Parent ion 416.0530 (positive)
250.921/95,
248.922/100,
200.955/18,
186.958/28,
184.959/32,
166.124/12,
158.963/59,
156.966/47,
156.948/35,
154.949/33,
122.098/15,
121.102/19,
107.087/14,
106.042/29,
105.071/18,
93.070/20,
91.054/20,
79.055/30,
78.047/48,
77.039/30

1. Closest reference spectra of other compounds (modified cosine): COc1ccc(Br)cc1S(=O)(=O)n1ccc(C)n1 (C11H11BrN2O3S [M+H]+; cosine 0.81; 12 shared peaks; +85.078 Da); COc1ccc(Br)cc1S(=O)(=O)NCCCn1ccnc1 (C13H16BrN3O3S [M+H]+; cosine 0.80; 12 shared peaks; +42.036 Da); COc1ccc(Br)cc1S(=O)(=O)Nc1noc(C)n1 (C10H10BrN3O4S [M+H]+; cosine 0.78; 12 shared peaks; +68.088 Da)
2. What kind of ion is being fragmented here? [M+H]+
3. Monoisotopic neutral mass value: 415.0453
4. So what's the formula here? C17H22BrNO4S
5. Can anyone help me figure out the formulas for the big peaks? 248.922 C7H6BrO3S+, 184.959 C7H6BrO+, 156.966 C6H6Br+, 154.949 C6H4Br+, 78.047 C6H6+
6. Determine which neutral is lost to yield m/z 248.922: C10H17NO
7. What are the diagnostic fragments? 77.039 = phenyl
8. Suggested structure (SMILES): COc1ccc(Br)cc1S(=O)(=O)N1CC2(CCOCC2)C1C1CC1
9. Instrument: Bruker timsTOF Pro 2
10. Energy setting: 40 eV
11. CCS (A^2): 183.4
